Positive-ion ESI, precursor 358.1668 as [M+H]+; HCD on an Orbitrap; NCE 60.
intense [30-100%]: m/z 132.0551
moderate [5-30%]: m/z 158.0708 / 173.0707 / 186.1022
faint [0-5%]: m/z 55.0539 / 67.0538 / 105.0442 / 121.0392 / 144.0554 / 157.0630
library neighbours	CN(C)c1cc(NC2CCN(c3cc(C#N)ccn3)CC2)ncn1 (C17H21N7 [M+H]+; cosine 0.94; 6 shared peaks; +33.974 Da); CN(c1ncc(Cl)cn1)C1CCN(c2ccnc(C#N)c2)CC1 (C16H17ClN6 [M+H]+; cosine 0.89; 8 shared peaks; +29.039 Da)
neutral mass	357.1590
candidate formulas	C14H25F2NO7 (-1.1 ppm), C21H19N5O (+1.6 ppm), C19H24N3O2P (-3.1 ppm), C17H27NO5S (-4.1 ppm), C13H23F4N5S (-4.2 ppm); 28 CHNOPSFCl formulas within 5 ppm
formula	C21H19N5O
fragments	186.1022 C11H12N3+; 173.0707 C10H9N2O+; 158.0708 C9H8N3+; 132.0551 C7H6N3+; 55.0539 C4H7+
smiles	N#Cc1ccnc(N2CCC(n3nc(-c4ccccc4)ccc3=O)CC2)c1
